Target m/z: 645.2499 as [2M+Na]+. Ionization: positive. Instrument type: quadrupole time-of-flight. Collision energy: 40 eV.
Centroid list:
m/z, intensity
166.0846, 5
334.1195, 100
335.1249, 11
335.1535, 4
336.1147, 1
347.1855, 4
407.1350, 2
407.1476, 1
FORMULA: C14H21N3O3S
SMILES: CCCc1csc(NC(=O)N2CCCC(C(=O)OC)C2)n1
